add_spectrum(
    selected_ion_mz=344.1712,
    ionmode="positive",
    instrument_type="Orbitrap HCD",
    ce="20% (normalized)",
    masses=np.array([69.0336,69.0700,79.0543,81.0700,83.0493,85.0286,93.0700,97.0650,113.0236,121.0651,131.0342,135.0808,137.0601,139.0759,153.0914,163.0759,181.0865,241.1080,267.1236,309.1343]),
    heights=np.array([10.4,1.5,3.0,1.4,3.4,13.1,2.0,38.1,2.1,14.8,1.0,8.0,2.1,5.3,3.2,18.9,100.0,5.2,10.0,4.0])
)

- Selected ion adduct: [M+NH4]+
- Determine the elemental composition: C16H22O7
- Common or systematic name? [(4E)-7-acetyloxy-6-hydroxy-2-methyl-10-oxo-2,3,6,7,8,9-hexahydrooxecin-3-yl] (E)-but-2-enoate
- Putative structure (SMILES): CC=CC(=O)OC1C=CC(O)C(OC(C)=O)CCC(=O)OC1C
